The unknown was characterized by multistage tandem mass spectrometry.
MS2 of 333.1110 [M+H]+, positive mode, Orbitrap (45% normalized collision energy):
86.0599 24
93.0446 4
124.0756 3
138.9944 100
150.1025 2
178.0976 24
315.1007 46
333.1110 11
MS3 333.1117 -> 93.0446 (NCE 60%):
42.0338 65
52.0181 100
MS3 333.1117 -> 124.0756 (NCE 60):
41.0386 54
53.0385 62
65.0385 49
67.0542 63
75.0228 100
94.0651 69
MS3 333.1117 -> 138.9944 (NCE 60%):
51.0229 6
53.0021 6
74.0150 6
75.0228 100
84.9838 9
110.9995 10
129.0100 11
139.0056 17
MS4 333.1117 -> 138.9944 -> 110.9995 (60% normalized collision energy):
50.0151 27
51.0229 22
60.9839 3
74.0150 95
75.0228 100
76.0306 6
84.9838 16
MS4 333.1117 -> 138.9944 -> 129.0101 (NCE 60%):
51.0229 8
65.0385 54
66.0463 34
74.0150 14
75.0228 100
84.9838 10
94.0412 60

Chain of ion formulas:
C16H18ClN4O2+ -(C11H13ClN2O2)-> C5H5N2+
C16H18ClN4O2+ -(C9H14N4O)-> C7H4ClO+ -(CO)-> C6H4Cl+
Suggest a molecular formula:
C16H17ClN4O2
Annotated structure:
O=C(NCc1nccc(N2CCOCC2)n1)c1ccccc1Cl
